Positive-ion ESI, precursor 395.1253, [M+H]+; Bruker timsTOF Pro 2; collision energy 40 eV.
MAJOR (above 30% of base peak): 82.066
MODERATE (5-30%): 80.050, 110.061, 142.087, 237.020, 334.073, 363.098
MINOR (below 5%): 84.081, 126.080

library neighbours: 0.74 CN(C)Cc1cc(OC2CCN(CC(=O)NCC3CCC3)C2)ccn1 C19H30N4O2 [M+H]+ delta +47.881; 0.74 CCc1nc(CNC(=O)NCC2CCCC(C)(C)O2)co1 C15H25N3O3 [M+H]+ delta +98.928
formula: C16H21F3N2O4S
groups: amide; sulfone; methoxy; secondary amine; benzene ring; piperidine; trifluoromethyl
name: N-{[3-methanesulfonyl-5-(trifluoromethyl)phenyl]methyl}-3-methoxypiperidine-4-carboxamide
smiles: COC1CNCCC1C(=O)NCc1cc(C(F)(F)F)cc(S(C)(=O)=O)c1
